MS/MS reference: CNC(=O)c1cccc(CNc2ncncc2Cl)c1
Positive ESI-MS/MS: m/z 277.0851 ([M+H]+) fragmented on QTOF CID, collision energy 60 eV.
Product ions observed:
mz,abundance
77.0396,25
90.0470,10
91.0548,100
105.0580,8
118.0659,9
119.0498,23
120.0816,24
148.0765,8
Ion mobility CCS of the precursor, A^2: 167.0
